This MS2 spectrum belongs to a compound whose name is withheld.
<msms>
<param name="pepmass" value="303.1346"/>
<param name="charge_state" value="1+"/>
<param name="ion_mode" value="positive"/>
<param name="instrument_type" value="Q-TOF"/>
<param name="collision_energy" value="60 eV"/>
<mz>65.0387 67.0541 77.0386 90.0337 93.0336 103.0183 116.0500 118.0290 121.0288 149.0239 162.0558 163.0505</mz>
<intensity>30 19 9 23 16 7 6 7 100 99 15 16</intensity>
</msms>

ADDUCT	[M+H]+
FRAGMENTS	121.0288 C7H5O2+; 67.0541 C5H7+; 65.0387 C5H5+
DIAGNOSTIC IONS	77.0386 = phenyl
FORMULA	C16H18N2O4
RDBE	9
SMILES	COC1CCCC1OC(=O)c1cccc(-c2nnc(C)o2)c1
